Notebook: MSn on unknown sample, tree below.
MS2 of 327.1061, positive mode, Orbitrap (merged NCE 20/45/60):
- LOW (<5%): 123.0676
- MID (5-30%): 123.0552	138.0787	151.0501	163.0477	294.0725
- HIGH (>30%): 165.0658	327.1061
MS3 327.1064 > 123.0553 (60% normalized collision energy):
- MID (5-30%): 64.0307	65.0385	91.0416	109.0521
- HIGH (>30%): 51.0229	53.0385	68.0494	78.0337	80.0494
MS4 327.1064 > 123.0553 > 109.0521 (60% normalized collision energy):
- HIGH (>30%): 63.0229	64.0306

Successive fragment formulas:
C14H14F3N4O2+ -(C8H7F3N2O)-> C6H7N2O+ -(N)-> C6H7NO+
Q: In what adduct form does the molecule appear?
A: [M+H]+
Q: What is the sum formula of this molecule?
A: C14H13F3N4O2
Q: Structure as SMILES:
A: COc1cc(CNC(=O)c2cc(C(F)(F)F)nc(C)n2)ccn1
